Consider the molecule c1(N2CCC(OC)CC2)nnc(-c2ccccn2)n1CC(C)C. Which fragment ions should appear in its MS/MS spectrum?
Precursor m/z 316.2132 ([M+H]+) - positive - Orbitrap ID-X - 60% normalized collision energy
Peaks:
-----
105.0443 : 10,
174.0772 : 100,
200.0926 : 45,
228.1247 : 20
-----
